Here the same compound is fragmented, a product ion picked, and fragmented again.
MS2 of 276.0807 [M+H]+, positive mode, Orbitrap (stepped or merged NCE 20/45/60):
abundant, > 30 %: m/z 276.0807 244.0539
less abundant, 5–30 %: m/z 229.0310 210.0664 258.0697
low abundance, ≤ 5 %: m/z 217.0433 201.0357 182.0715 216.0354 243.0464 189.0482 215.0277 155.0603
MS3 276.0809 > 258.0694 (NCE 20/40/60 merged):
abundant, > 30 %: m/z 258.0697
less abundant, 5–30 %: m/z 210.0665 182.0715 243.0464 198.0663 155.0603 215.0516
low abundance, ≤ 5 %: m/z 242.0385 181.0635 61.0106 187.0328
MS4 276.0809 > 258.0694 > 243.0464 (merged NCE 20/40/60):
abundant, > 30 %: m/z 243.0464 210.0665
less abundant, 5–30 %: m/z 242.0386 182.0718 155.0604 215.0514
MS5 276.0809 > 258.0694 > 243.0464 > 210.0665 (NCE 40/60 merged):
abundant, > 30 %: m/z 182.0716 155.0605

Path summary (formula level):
C13H14N3O2S+ -(H2O)-> C13H12N3OS+ -(CH3)-> C12H9N3OS+ -(HS)-> C12H8N3O+
1. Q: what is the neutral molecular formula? C13H13N3O2S
2. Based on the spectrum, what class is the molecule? Bipyridines and oligopyridines
3. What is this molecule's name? Collismycin A
4. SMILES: COc1cc(-c2ccccn2)nc(C=NO)c1SC
